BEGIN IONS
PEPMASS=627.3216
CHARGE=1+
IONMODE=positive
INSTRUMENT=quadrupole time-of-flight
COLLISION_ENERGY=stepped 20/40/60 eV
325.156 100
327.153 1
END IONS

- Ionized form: [2M+Na]+
- What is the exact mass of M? 302.1664
- Which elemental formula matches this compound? C14H26N2O3S
